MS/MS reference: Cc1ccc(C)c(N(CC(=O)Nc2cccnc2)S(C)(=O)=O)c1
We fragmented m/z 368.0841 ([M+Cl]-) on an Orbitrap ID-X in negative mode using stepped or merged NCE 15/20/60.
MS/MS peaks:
strong (>30%): 93.0451 254.1282 332.1051
medium (5-30%): 238.0526 78.9851 130.0654
weak (<5%): 63.9618 60.9747
